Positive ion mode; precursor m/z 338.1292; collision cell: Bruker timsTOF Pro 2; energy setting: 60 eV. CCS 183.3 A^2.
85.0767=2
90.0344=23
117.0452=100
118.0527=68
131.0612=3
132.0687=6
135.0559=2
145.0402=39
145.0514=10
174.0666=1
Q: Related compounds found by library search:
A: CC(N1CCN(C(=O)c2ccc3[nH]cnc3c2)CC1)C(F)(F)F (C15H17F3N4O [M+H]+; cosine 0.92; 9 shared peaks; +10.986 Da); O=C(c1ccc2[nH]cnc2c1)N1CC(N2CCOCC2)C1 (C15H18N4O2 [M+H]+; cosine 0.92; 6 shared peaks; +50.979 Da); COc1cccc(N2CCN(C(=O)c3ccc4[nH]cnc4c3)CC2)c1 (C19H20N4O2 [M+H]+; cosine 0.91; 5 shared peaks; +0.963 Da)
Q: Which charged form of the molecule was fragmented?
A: [M+H]+
Q: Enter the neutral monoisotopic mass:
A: 337.1209
Q: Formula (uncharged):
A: C14H19N5O3S
Q: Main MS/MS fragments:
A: 145.0402 C8H5N2O+, 118.0527 C7H6N2+, 117.0452 C7H5N2+
Q: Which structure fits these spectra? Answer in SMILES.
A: S(=O)(=O)(N(C)C)N1CCN(C(=O)c2ccc3[nH]cnc3c2)CC1
